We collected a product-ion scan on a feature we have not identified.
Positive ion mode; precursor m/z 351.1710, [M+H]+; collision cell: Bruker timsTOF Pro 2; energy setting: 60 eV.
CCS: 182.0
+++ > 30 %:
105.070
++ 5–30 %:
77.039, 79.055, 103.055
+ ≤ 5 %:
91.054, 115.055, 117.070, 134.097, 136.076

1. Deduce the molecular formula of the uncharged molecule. C21H22N2O3
2. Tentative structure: O=C1CC(C(=O)N2CCOc3ccccc32)CN1CCc1ccccc1
